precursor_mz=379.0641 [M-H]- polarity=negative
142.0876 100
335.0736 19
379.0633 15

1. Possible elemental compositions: C19H18F2O2S2 (-0.7 ppm), C16H17ClN4O3S (+1.0 ppm), C21H16O5S (-1.2 ppm), C10H21O13P (-1.6 ppm), C17H10ClFN8 (+3.4 ppm); 184 CHNOPSFCl formulas within 10 ppm
2. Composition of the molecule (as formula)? C16H17ClN4O3S
3. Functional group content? carboxylic acid, urea, benzene ring, piperidine, aryl chloride
4. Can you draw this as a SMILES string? c1(-c2cccc(Cl)c2)nnc(NC(=O)N2CCCC(CC(=O)O)C2)s1
5. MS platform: Bruker timsTOF Pro 2
6. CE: stepped 20/40/60 eV
7. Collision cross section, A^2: 190.9
